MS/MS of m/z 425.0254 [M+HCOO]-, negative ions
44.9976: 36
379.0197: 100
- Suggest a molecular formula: C18H13BrN4O
- Identify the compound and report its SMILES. Cc1cc(NC(=O)c2cn(-c3ccc(C#N)cc3)cn2)ccc1Br
- Which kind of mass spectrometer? Orbitrap ID-X
- CE: NCE 15%
